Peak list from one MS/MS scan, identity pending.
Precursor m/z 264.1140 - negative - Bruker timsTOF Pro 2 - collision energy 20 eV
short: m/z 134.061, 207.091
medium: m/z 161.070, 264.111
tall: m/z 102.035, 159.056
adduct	[M-H]-
neutral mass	265.1215
precursor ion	C16H14N3O-
fragments	207.091 C14H11N2-, 161.070 C9H9N2O-, 134.061 C8H8NO-, 102.035 C7H4N-
formula	C16H15N3O
rdbe	11
groups	amide, aniline nitrogen, nitrile, benzene ring
smiles	CNC(=O)c1ccccc1NCc1ccccc1C#N
